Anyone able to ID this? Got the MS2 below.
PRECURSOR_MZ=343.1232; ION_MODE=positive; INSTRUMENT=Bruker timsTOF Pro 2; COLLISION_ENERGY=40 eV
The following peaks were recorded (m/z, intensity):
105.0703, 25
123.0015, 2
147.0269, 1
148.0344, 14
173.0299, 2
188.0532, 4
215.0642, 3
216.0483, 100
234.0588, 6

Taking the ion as [M+H]+, the neutral mass is 343.1232 - 1.0073 = 342.1159 Da.
Formula: C17H18N4O2S, +2.6 ppm, RDBE 11 (one of 79 candidates at 10 ppm).
Taking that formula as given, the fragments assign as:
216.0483 C12H10NOS+, loss of C5H9N3O
188.0532 C11H10NS+, loss of C6H9N3O2
105.0703 C8H9+, loss of C9H10N4O2S
Each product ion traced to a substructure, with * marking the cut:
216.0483 *C(=O)c1csc(Cc2ccc(C)cc2)n1
188.0532 *c1csc(Cc2ccc(C)cc2)n1
105.0703 *Cc1ccc(C)cc1
Our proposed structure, Cc1ccc(Cc2nc(C(=O)NC(C)(C)c3ncon3)cs2)cc1, matches the formula C17H18N4O2S.
